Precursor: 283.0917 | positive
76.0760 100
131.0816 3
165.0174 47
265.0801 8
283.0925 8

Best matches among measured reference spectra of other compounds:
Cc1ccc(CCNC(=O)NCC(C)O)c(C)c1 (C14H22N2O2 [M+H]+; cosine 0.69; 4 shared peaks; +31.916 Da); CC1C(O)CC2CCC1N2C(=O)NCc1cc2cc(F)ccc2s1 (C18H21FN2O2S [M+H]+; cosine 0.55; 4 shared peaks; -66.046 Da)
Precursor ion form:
[M+H]+
Monoisotopic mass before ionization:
282.0838
From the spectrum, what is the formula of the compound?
C13H15FN2O2S
Which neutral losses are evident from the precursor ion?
H2O (water) to 265.0801
Best-matching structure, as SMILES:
c12cc(F)ccc1sc(CNC(=O)NCC(C)O)c2
Instrument:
Bruker timsTOF Pro 2
Which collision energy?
20 eV
CCS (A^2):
163.6
